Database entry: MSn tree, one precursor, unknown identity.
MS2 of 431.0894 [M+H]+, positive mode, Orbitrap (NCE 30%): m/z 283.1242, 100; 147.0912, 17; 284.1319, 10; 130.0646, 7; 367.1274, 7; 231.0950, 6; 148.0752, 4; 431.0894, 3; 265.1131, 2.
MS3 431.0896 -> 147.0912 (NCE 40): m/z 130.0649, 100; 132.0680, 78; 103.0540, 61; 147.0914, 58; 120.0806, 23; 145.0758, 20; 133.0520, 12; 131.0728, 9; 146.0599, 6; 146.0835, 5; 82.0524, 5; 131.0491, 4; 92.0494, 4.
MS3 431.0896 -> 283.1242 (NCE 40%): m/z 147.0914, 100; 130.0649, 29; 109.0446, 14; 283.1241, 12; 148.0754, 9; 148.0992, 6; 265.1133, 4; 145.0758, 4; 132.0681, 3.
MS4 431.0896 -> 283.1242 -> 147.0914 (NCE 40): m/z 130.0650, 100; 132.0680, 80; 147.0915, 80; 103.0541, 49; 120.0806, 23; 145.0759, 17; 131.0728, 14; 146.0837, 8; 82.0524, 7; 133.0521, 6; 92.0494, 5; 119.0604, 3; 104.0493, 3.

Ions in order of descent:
C21H20FN2O3S2+ -(C12H9FO3S2)-> C9H11N2+
C21H20FN2O3S2+ -(C4H4O2S2)-> C17H16FN2O+ -(C8H5FO)-> C9H11N2+
Molecular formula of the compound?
C21H19FN2O3S2
2D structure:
O=C(Cc1ccc(F)cc1)Nc1ccc2c(c1)N(S(=O)(=O)c1cccs1)CCC2
